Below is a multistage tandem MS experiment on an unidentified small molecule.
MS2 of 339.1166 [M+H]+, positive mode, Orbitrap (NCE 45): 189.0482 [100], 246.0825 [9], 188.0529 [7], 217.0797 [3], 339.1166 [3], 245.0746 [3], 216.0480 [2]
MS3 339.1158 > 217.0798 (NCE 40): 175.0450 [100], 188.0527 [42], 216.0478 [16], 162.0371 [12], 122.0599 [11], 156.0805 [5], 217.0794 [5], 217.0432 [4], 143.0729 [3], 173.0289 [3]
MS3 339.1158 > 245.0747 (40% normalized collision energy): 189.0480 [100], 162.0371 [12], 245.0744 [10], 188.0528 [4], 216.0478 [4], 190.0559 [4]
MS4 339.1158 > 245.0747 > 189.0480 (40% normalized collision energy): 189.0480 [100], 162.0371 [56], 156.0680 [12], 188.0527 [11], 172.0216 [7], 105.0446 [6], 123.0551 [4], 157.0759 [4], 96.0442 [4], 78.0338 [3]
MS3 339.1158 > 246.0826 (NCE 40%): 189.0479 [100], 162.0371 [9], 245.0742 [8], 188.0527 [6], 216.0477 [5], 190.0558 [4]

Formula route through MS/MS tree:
C19H19N2O2S+ -(C7H6O2)-> C12H13N2S+
C19H19N2O2S+ -(C6H6O)-> C13H13N2OS+ -(C3H4O)-> C10H9N2S+
C19H19N2O2S+ -(C6H5O)-> C13H14N2OS+
formula	C19H18N2O2S
smiles	CC(Oc1ccccc1)C(=O)NCc1ccnc(-c2ccsc2)c1
